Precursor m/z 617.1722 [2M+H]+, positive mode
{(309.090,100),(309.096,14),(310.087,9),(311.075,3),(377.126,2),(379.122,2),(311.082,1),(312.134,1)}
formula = C14H16N2O4S
rdbe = 8
instrument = Bruker timsTOF Pro 2
collision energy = 20 eV
